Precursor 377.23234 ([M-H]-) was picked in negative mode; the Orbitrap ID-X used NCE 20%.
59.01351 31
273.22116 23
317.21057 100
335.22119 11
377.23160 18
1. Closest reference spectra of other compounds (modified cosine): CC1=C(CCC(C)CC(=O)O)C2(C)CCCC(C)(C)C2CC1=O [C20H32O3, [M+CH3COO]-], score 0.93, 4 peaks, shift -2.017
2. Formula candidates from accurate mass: C16H35N4O4P (+0.1 ppm), C22H34O5 (-2.7 ppm), C26H34S (+4.0 ppm), C23H38S2 (-5.0 ppm); 13 CHNOPSFCl formulas within 5 ppm
3. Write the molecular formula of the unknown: C22H34O5
4. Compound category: Diterpenoids
5. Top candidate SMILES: CC(=O)OC1C(=O)C(C)=C(CCC(C)CC(=O)O)C2(C)CCCC(C)(C)C12
